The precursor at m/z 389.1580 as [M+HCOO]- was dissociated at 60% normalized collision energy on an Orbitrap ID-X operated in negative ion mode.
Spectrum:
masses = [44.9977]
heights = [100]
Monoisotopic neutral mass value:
344.1597
Assigned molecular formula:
C16H20N6O3
Can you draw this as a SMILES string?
CCNC(=O)N1CCN(C(=O)Cn2nnc3ccccc3c2=O)CC1
